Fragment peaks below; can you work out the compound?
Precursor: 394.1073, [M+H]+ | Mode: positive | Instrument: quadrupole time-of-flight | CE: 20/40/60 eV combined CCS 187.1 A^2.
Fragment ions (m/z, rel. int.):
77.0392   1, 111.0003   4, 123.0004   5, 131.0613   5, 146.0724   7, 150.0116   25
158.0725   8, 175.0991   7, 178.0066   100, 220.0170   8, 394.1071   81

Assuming [M+H]+, subtracting the adduct gives 394.1073 - 1.0073 = 393.1000 Da for the neutral.
Taking C20H16ClN5O2 from the 151 candidates at 10 ppm (+2.0 ppm error, RDBE 15).
So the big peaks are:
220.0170 C11H7ClNO2+, loss of C9H10N4
178.0066 C9H5ClNO+, loss of C11H12N4O
150.0116 C8H5ClN+, loss of C12H12N4O2
111.0003 C6H4Cl+, loss of C14H13N5O2
Each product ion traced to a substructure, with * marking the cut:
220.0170 *C(=O)c1c(-c2ccccc2Cl)noc1C
178.0066 *c1onc(-c2ccccc2Cl)c1*
111.0003 *c1ccccc1Cl
Candidate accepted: Cc1onc(-c2ccccc2Cl)c1C(=O)NCc1nncn1-c1ccccc1, C20H16ClN5O2.
